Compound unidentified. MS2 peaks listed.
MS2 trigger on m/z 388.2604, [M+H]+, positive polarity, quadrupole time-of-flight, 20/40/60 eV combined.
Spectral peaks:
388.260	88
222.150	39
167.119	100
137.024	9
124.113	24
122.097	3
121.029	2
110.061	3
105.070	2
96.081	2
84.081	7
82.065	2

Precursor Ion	C22H34N3O3+
Fragments	222.150 C13H20NO2+, 167.119 C9H15N2O+, 124.113 C8H14N+, 122.097 C8H12N+, 84.081 C5H10N+
Formula	C22H33N3O3
Rdbe	8
Groups	tertiary amine; urea; benzene ring; piperidine
Name	N-(1-cyclopropylpiperidin-4-yl)-4-(2-ethoxyphenoxy)piperidine-1-carboxamide
Smiles	C(C)Oc1ccccc1OC1CCN(C(=O)NC2CCN(C3CC3)CC2)CC1
